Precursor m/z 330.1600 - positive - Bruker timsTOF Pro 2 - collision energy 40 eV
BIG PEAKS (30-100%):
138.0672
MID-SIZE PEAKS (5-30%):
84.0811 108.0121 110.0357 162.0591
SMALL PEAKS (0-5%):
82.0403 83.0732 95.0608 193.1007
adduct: [M+H]+
candidate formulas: C13H23N5O3S (+1.7 ppm), C12H25ClFN3O4 (+2.9 ppm), C11H22F3N5OS (+9.1 ppm); 42 CHNOPSFCl formulas within 10 ppm
formula: C13H23N5O3S
fragments: 162.0591 C6H12NO2S+; 138.0672 C6H8N3O+; 110.0357 C4H4N3O+; 108.0121 C2H6NO2S+; 84.0811 C5H10N+
diagnostic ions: 84.0811 = tetrahydropyridinium (piperidine type)
smiles: CCn1cc(NC(=O)N(C)C2CCN(S(C)(=O)=O)CC2)cn1
name: 3-(1-ethyl-1H-pyrazol-4-yl)-1-(1-methanesulfonylpiperidin-4-yl)-1-methylurea
